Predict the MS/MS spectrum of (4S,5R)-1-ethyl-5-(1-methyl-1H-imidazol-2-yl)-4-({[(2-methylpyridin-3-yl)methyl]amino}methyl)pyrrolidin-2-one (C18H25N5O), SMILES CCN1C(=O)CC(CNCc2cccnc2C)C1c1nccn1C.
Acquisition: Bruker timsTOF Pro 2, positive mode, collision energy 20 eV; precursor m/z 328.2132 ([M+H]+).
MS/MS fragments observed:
149.0713 100 C8H9N2O+
328.2139 55 C18H26N5O+
83.0601 28 C4H7N2+
194.1296 16 C10H16N3O+
135.0913 11 C8H11N2+
283.1545 10 C16H19N4O+
246.1610 10 C14H20N3O+
106.0646 7 C7H8N+
223.1556 3 C11H19N4O+
283.1442 3 C15H17N5O+
